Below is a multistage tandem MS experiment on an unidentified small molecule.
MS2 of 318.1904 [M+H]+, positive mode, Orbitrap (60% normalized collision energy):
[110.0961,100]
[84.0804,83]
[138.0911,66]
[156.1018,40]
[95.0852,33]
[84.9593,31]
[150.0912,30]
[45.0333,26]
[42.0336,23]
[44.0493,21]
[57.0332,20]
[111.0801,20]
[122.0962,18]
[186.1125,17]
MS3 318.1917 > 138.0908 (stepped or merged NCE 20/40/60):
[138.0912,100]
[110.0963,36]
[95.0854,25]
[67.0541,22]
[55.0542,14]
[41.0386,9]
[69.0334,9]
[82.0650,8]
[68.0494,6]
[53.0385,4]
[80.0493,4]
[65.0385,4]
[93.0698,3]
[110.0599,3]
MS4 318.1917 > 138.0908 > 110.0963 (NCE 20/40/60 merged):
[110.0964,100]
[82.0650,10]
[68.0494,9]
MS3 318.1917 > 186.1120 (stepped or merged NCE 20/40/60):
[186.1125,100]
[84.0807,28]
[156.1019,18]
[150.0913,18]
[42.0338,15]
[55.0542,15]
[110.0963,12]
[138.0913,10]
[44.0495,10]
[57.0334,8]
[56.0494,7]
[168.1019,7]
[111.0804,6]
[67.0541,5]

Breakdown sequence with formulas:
C15H28NO6+ -(C7H16O5)-> C8H12NO+ -(CO)-> C7H12N+
C15H28NO6+ -(C6H12O3)-> C9H16NO3+
Formula	C15H27NO6
Smiles	COCOC(C(C)C(=O)O)C1CCCN1C(=O)OC(C)(C)C
Name	Monomethyl auristatin E intermediate-2
